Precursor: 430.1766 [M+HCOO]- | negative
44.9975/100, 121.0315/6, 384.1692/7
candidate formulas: C16H27N5O4S (+0.1 ppm), C14H29F2N5OS2 (+0.6 ppm), C16H25ClFN7O (-2.4 ppm), C17H28F4NO2P (-2.5 ppm), C11H22F3N9O3 (-3.6 ppm); 41 CHNOPSFCl formulas within 5 ppm
formula: C16H27N5O4S
smiles: CCCCS(=O)(=O)N(C)CC(=O)NCc1nccc(N2CCOCC2)n1
instrument: Orbitrap ID-X
collision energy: NCE 15
